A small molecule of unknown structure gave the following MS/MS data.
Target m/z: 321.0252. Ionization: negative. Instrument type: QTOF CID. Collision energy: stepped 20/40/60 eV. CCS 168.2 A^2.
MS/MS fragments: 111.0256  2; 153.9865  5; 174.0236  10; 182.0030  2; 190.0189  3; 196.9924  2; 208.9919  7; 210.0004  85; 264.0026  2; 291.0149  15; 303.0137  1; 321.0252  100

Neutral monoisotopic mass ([M-H]-): 321.0252 + 1.0073 = 322.0325 Da
How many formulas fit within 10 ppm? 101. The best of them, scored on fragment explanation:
C15H9ClF2N2O2 +1.3 ppm, 100%
C11H10F3N2O4P -1.7 ppm, 100%
C14H9F2N2O3P +1.8 ppm, 100%
C8H11FN6O3S2 +2.1 ppm, 100%
Peak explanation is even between C15H9ClF2N2O2 and C11H10F3N2O4P. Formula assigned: C15H9ClF2N2O2 (+1.3 ppm, RDBE 11).
Working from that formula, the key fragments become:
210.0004 C9H4ClFN2O-, loss of C6H4FO
208.9919 C9H3ClFN2O-, loss of C6H5FO
174.0236 C9H3FN2O-, loss of C6H5ClFO
Verdict: O=c1[nH]c(COc2ccc(F)cc2)nc2cc(F)c(Cl)cc12 (formula C15H9ClF2N2O2).
